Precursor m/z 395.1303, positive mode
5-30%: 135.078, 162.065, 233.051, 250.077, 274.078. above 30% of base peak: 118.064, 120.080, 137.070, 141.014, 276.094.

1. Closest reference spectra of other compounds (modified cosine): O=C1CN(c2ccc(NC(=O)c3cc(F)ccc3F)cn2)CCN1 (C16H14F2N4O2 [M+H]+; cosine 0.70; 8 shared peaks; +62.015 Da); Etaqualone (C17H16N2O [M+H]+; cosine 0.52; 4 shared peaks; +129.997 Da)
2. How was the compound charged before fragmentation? [M+H]+
3. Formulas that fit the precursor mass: C14H13F3N10O (+1.1 ppm), C10H27ClN6O4S2 (+1.7 ppm), C21H16F2N4O2 (-2.8 ppm), C21H21F3O2S (+4.0 ppm); 85 CHNOPSFCl formulas within 5 ppm
4. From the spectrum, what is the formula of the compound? C21H16F2N4O2
5. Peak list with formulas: 276.094 C14H12F2N3O+, 120.080 C8H10N+, 118.064 C8H8N+
6. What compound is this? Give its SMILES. O=C(Nc1ccc(N2CCN(c3ccccc3)C2=O)nc1)c1cc(F)cc(F)c1
7. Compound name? 3,5-DIFLUORO-N-[6-(2-OXO-3-PHENYLIMIDAZOLIDIN-1-YL)PYRIDIN-3-YL]BENZAMIDE
8. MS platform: Orbitrap ID-X
9. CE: NCE 60
